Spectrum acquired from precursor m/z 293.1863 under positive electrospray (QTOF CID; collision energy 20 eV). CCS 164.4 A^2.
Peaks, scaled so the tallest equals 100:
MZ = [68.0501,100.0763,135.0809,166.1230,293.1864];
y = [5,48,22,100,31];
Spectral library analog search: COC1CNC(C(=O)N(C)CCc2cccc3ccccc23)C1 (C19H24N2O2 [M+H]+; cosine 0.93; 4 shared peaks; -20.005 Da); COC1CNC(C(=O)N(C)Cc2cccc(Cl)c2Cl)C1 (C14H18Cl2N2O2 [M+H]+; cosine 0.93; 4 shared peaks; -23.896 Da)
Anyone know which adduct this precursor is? [M+H]+
Formula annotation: C16H24N2O3
Q: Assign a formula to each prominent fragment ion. 166.1230 C10H16NO+; 135.0809 C9H11O+; 100.0763 C5H10NO+
Identify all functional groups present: amide; methoxy; secondary amine; benzene ring; pyrrolidine
Name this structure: (2S,4S)-4-methoxy-N-[2-(2-methoxyphenyl)ethyl]-N-methylpyrrolidine-2-carboxamide
Top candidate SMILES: COc1ccccc1CCN(C)C(=O)C1CC(OC)CN1
